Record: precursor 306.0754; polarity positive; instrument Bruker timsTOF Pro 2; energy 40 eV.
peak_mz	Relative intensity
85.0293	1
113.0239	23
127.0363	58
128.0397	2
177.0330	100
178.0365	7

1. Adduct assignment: [M+H]+
2. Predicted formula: C13H11F4NO3
3. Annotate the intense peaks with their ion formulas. 113.0239 C5H5O3+
4. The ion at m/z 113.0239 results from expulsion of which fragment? C8H7F4N
5. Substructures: carboxylic acid; amide; benzene ring; trifluoromethyl; aryl fluoride
6. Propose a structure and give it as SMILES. O=C(O)C1CC1C(=O)NC(c1ccc(F)cc1)C(F)(F)F
